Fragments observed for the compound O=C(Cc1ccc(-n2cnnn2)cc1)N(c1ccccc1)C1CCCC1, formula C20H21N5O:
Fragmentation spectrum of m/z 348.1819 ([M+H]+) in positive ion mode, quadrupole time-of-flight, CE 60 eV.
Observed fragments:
77.039:29 [C6H5+] | 89.039:4 [C7H5+] | 90.046:6 [C7H6+] | 92.050:3 [C6H6N+] | 93.058:4 [C6H7N+] | 94.066:32 [C6H8N+] | 104.050:14 [C7H6N+] | 131.061:100 |
160.076:2 [C10H10NO+] | 167.074:2 [C12H9N+]
